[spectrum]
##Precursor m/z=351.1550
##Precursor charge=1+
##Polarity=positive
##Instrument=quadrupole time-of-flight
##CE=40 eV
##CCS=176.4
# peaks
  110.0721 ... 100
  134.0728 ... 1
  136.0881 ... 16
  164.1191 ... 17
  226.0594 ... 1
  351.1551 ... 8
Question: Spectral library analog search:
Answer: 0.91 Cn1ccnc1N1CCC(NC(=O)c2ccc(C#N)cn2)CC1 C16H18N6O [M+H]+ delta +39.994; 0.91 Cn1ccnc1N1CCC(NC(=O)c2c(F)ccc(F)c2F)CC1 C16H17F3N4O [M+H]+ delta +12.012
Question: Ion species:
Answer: [M+H]+
Question: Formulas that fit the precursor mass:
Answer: C23H20F2O (-1.4 ppm), C13H26F3O5P (+2.1 ppm), C16H17F3N6 (+3.0 ppm), C11H26ClF2N4O2P (+7.8 ppm), C10H22ClF3N6O2 (+9.2 ppm); 71 CHNOPSFCl formulas within 10 ppm
Question: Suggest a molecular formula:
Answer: C16H17F3N6
Question: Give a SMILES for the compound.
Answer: Cn1ccnc1N1CCC(Nc2nc(C(F)(F)F)ccc2C#N)CC1
